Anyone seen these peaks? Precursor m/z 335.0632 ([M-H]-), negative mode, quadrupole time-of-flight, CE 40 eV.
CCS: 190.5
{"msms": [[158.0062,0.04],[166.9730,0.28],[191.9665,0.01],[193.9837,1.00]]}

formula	C16H17ClN2O2S
fragments	193.9837 C9H5ClNS-; 158.0062 C9H4NS-
groups	carboxylic acid; tertiary amine; benzene ring; pyrrolidine; thiazole; aryl chloride
smiles	CC1(C(=O)O)CCN(Cc2nc(-c3cccc(Cl)c3)cs2)C1
name	1-{[4-(3-chlorophenyl)-1,3-thiazol-2-yl]methyl}-3-methylpyrrolidine-3-carboxylic acid
